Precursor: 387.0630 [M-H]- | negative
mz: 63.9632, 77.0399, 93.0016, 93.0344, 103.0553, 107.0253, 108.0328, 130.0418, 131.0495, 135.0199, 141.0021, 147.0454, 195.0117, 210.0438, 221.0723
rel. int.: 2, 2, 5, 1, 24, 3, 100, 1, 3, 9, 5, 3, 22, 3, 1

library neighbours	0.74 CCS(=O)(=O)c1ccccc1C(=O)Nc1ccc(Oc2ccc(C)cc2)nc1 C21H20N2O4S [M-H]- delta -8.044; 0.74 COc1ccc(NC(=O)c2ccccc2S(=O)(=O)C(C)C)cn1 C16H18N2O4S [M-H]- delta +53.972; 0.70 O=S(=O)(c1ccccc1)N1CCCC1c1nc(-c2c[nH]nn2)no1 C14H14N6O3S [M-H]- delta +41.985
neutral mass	388.0705
candidate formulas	C14H18ClN4O5P (-0.1 ppm), C16H15F3N2O4S (-0.5 ppm), C15H18Cl2F4N2O (-7.6 ppm); 211 CHNOPSFCl formulas within 10 ppm
formula	C16H15F3N2O4S
smiles	FC(F)(F)COc1ccc(NC(=O)c2ccccc2S(=O)(=O)CC)cn1
name	2-(ethanesulfonyl)-N-[6-(2,2,2-trifluoroethoxy)pyridin-3-yl]benzamide
instrument	Bruker timsTOF Pro 2
collision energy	60 eV
ccs	187.8
